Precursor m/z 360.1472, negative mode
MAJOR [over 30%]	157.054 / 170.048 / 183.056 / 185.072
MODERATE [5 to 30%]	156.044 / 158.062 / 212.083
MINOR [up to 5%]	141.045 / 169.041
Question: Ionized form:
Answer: [M-H]-
Question: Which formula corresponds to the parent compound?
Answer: C20H19N5O2
Question: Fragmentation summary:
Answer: 185.072 C11H9N2O-; 183.056 C11H7N2O-; 157.054 C8H5N4-
Question: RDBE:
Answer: 14
Question: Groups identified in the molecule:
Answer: amide, lactam, nitrile, benzene ring, pyrrolidine, alkyne
Question: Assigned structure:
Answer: C#CCCC1(CCC(=O)N2CC(C#N)C3(C2)C(=O)Nc2ccccc23)N=N1
Question: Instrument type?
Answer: Bruker timsTOF Pro 2
Question: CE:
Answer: 40 eV
Question: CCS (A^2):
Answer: 186.2
